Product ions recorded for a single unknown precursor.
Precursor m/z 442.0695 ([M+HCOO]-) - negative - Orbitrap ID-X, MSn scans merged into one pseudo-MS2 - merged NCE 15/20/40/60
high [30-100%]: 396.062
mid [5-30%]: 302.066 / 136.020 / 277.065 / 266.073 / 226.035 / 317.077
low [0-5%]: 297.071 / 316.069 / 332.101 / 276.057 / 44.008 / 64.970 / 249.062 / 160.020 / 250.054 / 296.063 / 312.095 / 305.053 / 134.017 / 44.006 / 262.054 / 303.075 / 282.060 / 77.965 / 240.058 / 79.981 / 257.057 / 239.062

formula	C17H14F3N3O3S
smiles	COc1ccc(-c2cc(C(F)F)nn2-c2ccc(S(N)(=O)=O)cc2)cc1F
name	Deracoxib
